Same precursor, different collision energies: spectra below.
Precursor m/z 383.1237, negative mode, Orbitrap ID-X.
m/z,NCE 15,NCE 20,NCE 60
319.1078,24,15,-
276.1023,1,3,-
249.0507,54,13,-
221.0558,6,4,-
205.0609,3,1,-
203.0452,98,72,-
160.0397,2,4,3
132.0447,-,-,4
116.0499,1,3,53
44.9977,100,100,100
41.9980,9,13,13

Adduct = [M+HCOO]-
Fragments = 319.1078 C19H15N2O3-, 203.0452 C10H7N2O3-, 116.0499 C8H6N-, 41.9980 CNO-
Formula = C19H18N2O4
Smiles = CC(C(=O)c1ccccc1)C1(O)C(=O)N(CC(N)=O)c2ccccc21
